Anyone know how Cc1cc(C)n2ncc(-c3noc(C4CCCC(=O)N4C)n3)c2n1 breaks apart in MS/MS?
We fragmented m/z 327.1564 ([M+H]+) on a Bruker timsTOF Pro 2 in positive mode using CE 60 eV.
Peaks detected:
above 30% of base peak | 112.0762, 84.0810
5-30% | 134.0719, 82.0657, 107.0606
below 5% | 161.0825, 109.0769
CCS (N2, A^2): 170.6
